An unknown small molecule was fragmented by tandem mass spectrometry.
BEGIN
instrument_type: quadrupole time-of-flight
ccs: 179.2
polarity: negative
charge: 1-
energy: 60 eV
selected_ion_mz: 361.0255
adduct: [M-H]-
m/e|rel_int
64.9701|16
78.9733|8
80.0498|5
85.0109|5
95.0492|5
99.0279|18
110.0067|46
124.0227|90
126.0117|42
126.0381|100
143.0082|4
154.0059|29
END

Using [M-H]-, the arithmetic 361.0255 + 1.0073 gives 362.0328 Da for M.
The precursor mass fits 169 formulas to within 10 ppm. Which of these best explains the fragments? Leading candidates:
C14H16ClFN2O2S2 +0.6 ppm, 100%
C9H13F3N4O4S2 -0.7 ppm, 100%
C14H10N4O6S +1.9 ppm, 100%
Explained-intensity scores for C14H16ClFN2O2S2 and C14H10N4O6S are indistinguishable; the molecular formula is C14H16ClFN2O2S2 (+0.6 ppm, RDBE 7).
Fragment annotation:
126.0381 C6H8NS-, loss of C8H7ClFNO2S
124.0227 C6H6NS-, loss of C8H9ClFNO2S
110.0067 C5H4NS-, loss of C9H11ClFNO2S
78.9733 HNO2S-, loss of C14H14ClFNS
64.9701 HO2S-, loss of C14H14ClFN2S
Putative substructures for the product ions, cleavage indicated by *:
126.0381 *Cc1ncc(CC)s1
124.0227 *Cc1ncc(CC)s1
110.0067 *c1ncc(CC)s1
78.9733 *NS(*)(=O)=O
Record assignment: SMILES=c1cc(Cl)cc(CS(=O)(=O)NCCc2ncc(CC)s2)c1F; formula=C14H16ClFN2O2S2
